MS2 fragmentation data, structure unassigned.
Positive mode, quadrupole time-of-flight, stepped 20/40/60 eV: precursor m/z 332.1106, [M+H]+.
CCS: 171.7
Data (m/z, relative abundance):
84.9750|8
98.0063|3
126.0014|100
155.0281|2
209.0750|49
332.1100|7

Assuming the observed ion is [M+H]+, M is 332.1106 - 1.0073 = 331.1033 Da.
We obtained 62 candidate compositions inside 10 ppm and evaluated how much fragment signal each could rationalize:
C8H16F3N7O2S -1.5 ppm, 100%
C11H15F2N7OS +1.9 ppm, 100%
C13H21N3O3S2 +2.7 ppm, 100%
C18H18FNO2S -2.7 ppm, 100%
Parsimony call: C13H21N3O3S2 (+2.7 ppm, RDBE 5) beats C8H16F3N7O2S, which covers the fragments equally but needs more heteroatom kinds.
Fragment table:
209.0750 C10H13N2OS+, loss of C3H9NO2S
126.0014 C5H4NOS+, loss of C8H18N2O2S
Cleavage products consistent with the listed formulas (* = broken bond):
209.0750 *C1CCN(C(=O)c2csnc2C)CC1
126.0014 *C(=O)c1csnc1C
Output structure CCS(=O)(=O)N(C)C1CCN(C(=O)c2csnc2C)CC1, formula C13H21N3O3S2.
